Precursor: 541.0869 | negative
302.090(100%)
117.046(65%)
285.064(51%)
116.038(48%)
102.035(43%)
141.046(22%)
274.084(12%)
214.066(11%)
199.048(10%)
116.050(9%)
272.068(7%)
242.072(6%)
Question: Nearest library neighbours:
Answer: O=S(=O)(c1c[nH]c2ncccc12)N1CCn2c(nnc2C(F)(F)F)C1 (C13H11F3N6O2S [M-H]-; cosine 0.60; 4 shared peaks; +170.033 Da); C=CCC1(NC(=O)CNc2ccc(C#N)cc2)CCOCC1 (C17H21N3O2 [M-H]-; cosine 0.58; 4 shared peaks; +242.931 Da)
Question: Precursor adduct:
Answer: [M+Cl]-
Question: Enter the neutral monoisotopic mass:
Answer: 506.1177
Question: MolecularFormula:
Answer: C24H16F6N4O2
Question: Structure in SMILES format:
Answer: c1(CC(=NNC(=O)Nc2ccc(OC(F)(F)F)cc2)c2cccc(C(F)(F)F)c2)ccc(C#N)cc1
Question: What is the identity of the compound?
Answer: Metaflumizone
Question: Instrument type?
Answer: Orbitrap ID-X
Question: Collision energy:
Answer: 60% (normalized)
